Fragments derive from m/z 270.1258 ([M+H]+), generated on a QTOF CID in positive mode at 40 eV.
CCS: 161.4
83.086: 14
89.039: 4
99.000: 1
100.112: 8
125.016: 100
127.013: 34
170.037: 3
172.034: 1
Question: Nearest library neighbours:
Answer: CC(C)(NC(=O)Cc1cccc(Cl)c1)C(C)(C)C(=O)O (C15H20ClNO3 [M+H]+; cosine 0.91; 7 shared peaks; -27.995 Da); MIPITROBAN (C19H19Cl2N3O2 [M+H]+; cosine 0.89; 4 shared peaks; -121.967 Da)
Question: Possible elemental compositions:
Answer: C14H20ClNO2 (+1.0 ppm), C13H20NO3P (+1.6 ppm), C8H15N9S (+5.2 ppm), C7H17ClFN7O (+6.7 ppm), C20H15N (-7.2 ppm); 18 CHNOPSFCl formulas within 10 ppm
Question: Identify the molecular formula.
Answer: C14H20ClNO2
Question: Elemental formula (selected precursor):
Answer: C14H21ClNO2+
Question: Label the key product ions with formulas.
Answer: 125.016 C7H6Cl+; 100.112 C6H14N+; 83.086 C6H11+
Question: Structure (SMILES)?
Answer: CC(C)CC(O)CNC(=O)Cc1ccccc1Cl
